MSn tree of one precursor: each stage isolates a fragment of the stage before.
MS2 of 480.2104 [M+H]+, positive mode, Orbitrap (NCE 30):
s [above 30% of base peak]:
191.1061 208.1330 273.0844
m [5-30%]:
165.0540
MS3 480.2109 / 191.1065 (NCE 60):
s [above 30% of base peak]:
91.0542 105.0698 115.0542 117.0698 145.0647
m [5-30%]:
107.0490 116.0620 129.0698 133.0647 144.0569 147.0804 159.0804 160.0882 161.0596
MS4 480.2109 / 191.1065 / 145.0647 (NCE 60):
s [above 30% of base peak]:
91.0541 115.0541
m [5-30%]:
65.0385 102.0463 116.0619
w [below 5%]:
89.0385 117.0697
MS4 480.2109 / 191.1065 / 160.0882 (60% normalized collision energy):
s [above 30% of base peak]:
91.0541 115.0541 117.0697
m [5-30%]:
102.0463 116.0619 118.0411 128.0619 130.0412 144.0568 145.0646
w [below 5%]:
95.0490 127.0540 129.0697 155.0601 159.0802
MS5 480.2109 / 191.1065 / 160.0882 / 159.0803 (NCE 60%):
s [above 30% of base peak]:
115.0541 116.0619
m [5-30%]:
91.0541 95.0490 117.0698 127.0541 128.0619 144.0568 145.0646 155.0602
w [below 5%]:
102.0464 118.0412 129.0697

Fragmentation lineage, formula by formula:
C24H29F3N3O4+, minus C12H14F3N3O2 gives C12H15O2+, minus C2H6O gives C10H9O+
C24H29F3N3O4+, minus C12H14F3N3O2 gives C12H15O2+, minus CH3O gives C11H12O+, minus H gives C11H11O+
Q: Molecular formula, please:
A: C24H28F3N3O4
Q: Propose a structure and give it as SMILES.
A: COc1ccc(C2CCCN2C(=O)Nc2cc(C(F)(F)F)ccc2N2CCOCC2)cc1OC
